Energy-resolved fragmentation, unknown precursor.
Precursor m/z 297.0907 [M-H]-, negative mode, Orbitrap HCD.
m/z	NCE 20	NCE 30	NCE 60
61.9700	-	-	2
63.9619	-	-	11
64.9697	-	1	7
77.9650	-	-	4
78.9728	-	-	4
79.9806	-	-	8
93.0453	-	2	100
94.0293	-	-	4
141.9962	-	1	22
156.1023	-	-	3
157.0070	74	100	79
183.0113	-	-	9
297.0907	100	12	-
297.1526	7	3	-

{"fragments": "157.0070 C5H5N2O2S-; 141.9962 C5H4NO2S-; 63.9619 O2S-", "formula": "C13H18N2O4S", "smiles": "O=C(O)C1CCC(CNS(=O)(=O)c2cccnc2)CC1"}
